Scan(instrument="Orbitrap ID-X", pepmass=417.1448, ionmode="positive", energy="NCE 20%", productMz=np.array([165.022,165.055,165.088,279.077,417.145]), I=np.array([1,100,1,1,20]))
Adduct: [M+H]+. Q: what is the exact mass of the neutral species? 416.1372. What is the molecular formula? C24H20N2O5. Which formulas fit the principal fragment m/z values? 165.055 C9H9O3+. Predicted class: Organic oxygen compounds > Organooxygen compounds. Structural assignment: COc1ccc(OC)c(C(=O)c2oc3cc(NC(=O)c4ccccn4)ccc3c2C)c1.
